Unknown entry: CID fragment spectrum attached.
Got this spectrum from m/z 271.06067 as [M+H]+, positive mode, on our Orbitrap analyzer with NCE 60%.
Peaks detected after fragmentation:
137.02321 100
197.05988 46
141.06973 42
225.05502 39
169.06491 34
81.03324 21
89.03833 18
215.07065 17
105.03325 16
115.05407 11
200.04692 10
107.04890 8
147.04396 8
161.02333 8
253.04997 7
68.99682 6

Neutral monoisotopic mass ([M+H]+): 271.06067 - 1.0073 = 270.0534 Da
At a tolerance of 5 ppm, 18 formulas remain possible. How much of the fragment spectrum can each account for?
C15H10O5 +2.1 ppm, 100%
C12H11FO6 -2.1 ppm, 77%
C13H12F2O2S +2.9 ppm, 88%
Best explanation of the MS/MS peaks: C15H10O5 (+2.1 ppm, RDBE 11).
Fragment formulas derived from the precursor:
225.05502 C14H9O3+, loss of CH2O2
197.05988 C13H9O2+, loss of C2H2O3
137.02321 C7H5O3+, loss of C8H6O2
89.03833 C7H5+, loss of C8H6O5
81.03324 C5H5O+, loss of C10H6O4
Structure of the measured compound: Sulfuretin, C15H10O5, O=C1C(=Cc2ccc(O)c(O)c2)Oc2cc(O)ccc21.
